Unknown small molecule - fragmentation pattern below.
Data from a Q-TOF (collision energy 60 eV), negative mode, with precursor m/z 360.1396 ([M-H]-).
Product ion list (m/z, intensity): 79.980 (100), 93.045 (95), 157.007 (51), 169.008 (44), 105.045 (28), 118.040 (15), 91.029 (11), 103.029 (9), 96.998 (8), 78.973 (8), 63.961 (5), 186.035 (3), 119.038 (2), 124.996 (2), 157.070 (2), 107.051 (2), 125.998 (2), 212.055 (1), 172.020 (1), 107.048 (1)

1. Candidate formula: C18H23N3O3S
2. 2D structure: Cc1ccccc1C1(CNc2ncccc2S(N)(=O)=O)CCOCC1
